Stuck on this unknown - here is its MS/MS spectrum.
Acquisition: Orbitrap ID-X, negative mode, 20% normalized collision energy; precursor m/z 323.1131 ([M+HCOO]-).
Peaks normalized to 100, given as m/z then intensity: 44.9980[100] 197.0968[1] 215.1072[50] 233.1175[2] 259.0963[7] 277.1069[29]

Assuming [M+HCOO]-, subtracting the adduct gives 323.1131 - 44.9982 = 278.1149 Da for the neutral.
Considering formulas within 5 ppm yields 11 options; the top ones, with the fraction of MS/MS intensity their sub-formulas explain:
C10H19ClN4O3 +1.2 ppm, 100%
C9H19N4O4P +1.8 ppm, 100%
C15H18O5 -1.9 ppm, 100%
C16H19FOS +3.0 ppm, 100%
Tied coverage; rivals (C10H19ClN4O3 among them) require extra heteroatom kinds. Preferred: C15H18O5, -1.9 ppm, RDBE 7.
Proposed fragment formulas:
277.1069 C15H17O5-, loss of formic acid from the adduct (CH2O2)
259.0963 C15H15O4-, loss of CH4O3
215.1072 C14H15O2-, loss of C2H4O5
44.9980 CHO2-, loss of C15H18O5
Assigned: 11beta,13-Dihydrolactucin / C15H18O5 / CC1=C2C(=O)C=C(CO)C2C2OC(=O)C(C)C2C(O)C1
Which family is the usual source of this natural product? Asteraceae
